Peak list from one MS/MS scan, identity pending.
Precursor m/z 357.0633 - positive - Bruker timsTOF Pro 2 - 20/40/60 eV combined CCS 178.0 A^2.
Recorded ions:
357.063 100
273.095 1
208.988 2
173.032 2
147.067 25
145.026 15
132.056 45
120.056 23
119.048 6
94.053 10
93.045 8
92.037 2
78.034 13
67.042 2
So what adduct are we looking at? [M+H]+
Monoisotopic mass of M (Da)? 356.0555
Precursor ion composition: C14H12F3N4O2S+
Which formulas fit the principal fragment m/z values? 147.067 C7H7N4+; 145.026 C7H4F3+; 120.056 C6H6N3+
Peak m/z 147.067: C7H7N4+
Neutral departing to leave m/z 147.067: C7H5F3O2S
Anyone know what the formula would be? C14H11F3N4O2S
DBE: 10
Groups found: sulfonamide; benzene ring; pyridine; trifluoromethyl
SMILES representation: O=S(=O)(NCc1nnc2ccccn12)c1ccc(C(F)(F)F)cc1
